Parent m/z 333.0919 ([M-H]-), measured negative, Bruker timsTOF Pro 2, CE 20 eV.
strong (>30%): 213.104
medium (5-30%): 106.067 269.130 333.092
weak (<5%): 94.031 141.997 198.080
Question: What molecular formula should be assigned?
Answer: C16H18N2O4S
Question: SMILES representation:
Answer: COc1cccc(CNC(=O)C(C)S(=O)(=O)c2ccccn2)c1
